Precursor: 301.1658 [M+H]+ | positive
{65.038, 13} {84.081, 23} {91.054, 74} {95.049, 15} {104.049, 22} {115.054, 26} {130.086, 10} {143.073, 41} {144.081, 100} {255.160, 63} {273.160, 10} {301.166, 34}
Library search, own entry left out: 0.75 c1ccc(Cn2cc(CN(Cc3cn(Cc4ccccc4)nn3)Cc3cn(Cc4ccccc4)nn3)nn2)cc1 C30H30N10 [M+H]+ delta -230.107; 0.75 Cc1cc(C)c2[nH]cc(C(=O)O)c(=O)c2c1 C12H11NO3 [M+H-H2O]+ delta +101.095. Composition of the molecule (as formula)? C16H20N4O2. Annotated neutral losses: CH2O2 (formic acid (or H2O + CO)) to 255.160. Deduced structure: O=C(O)C1CCCCN1Cc1cn(Cc2ccccc2)nn1. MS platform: Orbitrap ID-X, MSn scans merged into one pseudo-MS2. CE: NCE 20/30/40/60 merged.
